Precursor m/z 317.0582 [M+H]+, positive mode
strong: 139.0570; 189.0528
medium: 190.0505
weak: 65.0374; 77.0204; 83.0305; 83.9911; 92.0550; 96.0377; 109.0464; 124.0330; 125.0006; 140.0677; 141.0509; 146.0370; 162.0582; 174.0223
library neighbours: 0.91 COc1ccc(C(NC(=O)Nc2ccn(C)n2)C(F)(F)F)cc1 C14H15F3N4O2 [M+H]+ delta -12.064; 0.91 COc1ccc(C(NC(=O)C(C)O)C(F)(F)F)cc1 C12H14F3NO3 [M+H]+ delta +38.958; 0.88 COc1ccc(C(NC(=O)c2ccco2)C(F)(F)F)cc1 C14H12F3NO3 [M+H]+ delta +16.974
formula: C13H11F3N2O2S
precursor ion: C13H12F3N2O2S+
fragments: 189.0528 C9H8F3O+; 141.0509 C8H7F2+
smiles: COc1ccc(C(NC(=O)c2cscn2)C(F)(F)F)cc1
name: N-[2,2,2-trifluoro-1-(4-methoxyphenyl)ethyl]-1,3-thiazole-4-carboxamide
instrument: Bruker timsTOF Pro 2
collision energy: 20/40/60 eV combined
